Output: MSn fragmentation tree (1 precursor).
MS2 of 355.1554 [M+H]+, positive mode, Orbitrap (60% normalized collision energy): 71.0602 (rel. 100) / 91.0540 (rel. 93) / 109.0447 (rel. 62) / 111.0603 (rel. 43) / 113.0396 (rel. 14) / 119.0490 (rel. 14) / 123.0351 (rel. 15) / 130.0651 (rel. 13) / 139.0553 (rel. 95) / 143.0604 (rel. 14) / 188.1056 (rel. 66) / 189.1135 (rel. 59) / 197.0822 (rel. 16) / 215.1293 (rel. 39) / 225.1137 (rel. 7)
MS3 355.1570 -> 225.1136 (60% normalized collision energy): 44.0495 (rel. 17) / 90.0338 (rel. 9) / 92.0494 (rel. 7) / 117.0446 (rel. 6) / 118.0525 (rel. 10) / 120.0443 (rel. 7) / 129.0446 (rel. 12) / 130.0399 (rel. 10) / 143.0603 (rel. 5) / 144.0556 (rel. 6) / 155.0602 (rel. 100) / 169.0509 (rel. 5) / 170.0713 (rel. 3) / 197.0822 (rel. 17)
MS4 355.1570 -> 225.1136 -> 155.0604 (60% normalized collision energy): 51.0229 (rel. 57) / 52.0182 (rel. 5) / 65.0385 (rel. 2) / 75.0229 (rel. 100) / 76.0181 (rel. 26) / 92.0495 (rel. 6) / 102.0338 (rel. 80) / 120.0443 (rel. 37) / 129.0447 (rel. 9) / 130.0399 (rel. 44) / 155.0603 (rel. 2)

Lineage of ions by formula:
C19H20FN4O2+ -(C6H7FO2)-> C13H13N4+ -(C3H6N2)-> C10H7N2+
Formula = C19H19FN4O2
Smiles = CCc1nc(-c2ccccc2NC(=O)C(C)Oc2ccccc2F)n[nH]1
